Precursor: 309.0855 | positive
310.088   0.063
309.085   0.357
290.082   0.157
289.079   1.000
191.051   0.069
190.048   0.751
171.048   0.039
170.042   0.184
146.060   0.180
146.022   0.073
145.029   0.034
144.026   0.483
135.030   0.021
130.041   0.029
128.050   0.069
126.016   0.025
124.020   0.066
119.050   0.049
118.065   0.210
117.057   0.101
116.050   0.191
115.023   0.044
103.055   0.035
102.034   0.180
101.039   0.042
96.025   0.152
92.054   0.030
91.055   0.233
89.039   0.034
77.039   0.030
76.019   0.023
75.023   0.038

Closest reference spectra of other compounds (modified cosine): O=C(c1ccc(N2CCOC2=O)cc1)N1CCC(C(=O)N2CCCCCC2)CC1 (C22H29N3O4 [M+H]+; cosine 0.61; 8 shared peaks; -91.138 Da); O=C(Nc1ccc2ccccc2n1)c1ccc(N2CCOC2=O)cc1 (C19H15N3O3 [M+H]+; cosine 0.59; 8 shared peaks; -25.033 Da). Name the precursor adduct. [M+H]+. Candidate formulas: C8H18ClFN2O7 (-1.4 ppm), C11H17ClN2O6 (+2.3 ppm), C15H11F3N2O2 (+3.1 ppm), C10H9F5N6 (-8.6 ppm); 65 CHNOPSFCl formulas within 10 ppm. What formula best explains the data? C15H11F3N2O2. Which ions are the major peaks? 289.079 C15H11F2N2O2+, 190.048 C8H7F3NO+, 144.026 C6H4F2NO+. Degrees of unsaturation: 10. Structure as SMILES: N#Cc1cccc(OCCn2cccc(C(F)(F)F)c2=O)c1. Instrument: Bruker timsTOF Pro 2. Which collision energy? stepped 20/40/60 eV. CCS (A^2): 167.2.
